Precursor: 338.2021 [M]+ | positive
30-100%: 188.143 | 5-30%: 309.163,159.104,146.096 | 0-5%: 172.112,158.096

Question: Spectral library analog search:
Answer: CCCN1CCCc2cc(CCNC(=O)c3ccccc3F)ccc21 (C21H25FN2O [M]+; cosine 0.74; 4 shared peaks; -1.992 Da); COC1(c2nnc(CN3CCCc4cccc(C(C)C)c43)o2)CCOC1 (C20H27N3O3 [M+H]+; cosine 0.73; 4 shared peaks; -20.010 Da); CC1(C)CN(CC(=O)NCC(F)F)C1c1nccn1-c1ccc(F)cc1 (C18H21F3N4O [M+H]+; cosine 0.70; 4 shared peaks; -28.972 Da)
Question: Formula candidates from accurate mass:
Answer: C18H30N2O2S (-0.4 ppm), C17H32ClFO3 (+0.7 ppm), C18H27F5 (-1.9 ppm), C13H31ClN6S (+2.1 ppm), C20H31ClO2 (+4.1 ppm); 15 CHNOPSFCl formulas within 5 ppm
Question: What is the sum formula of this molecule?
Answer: C18H30N2O2S
Question: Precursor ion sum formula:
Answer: C18H30N2O2S+
Question: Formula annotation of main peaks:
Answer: 309.163 C16H25N2O2S+; 188.143 C13H18N+; 172.112 C12H14N+; 159.104 C11H13N+; 146.096 C10H12N+
Question: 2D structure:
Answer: c1(CCNS(=O)(=O)CC(C)C)ccc2c(c1)CCCN2CCC
Question: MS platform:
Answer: Orbitrap ID-X
Question: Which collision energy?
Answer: 60% (normalized)
